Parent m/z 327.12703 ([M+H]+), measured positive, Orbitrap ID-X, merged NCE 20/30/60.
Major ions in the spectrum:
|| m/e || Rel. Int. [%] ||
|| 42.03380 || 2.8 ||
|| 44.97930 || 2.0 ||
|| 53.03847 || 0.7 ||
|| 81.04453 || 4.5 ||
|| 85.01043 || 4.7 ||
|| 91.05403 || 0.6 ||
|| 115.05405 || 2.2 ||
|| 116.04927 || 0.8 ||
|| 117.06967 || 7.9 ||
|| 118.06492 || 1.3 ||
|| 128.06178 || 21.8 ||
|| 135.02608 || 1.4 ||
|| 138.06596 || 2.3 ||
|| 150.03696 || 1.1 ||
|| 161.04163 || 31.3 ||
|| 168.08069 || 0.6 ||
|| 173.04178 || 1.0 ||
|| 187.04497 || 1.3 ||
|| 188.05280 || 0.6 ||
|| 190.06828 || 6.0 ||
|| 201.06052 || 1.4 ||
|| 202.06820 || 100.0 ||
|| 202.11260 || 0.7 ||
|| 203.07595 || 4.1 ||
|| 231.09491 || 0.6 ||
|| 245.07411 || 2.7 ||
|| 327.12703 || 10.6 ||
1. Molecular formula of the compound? C17H18N4OS
2. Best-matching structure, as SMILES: Cc1ccccc1-c1nc(C)c(CNC(=O)Cn2cccn2)s1
